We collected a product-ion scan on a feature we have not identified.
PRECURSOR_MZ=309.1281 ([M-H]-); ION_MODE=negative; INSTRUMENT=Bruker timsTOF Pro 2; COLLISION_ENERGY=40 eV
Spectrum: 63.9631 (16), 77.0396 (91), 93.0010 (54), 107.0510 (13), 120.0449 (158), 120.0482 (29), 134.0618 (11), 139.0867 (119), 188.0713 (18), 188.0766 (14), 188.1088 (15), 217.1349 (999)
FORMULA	C15H22N2O3S
SMILES	CCS(=O)(=O)N1CCCCC1CNC(=O)c1ccccc1
NAME	N-{[1-(ethanesulfonyl)piperidin-2-yl]methyl}benzamide
